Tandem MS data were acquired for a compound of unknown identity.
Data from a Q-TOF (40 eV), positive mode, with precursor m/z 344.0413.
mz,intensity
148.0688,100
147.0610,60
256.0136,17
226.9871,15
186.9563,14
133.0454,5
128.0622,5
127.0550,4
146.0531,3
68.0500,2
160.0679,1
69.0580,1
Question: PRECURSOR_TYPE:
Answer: [M+H]+
Question: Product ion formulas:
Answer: 256.0136 C11H12BrFN+, 226.9871 C10H9BrF+, 186.9563 C7H5BrF+, 148.0688 C10H9F+, 147.0610 C10H8F+, 146.0531 C10H7F+, 133.0454 C9H6F+
Question: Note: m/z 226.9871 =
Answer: C10H9BrF+
Question: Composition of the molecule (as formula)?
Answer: C13H15BrFN3O2
Question: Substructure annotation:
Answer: amide, imide, tertiary amine, urea, benzene ring, pyrrolidine, aryl fluoride
Question: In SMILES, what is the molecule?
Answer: NC(=O)NC(=O)CN1CCCC1c1ccc(Br)c(F)c1
